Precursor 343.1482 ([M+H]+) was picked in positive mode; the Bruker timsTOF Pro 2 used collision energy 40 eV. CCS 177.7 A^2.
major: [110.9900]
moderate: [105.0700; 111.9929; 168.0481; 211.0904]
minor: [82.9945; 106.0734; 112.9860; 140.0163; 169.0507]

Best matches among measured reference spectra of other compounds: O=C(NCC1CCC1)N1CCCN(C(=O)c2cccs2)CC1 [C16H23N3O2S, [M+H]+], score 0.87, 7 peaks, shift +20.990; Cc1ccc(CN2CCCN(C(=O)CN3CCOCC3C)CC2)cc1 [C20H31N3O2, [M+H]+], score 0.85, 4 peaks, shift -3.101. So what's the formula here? C19H22N2O2S. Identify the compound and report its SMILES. O=C(c1ccsc1)N1CCCN(C(=O)Cc2cccc(C)c2)CC1.
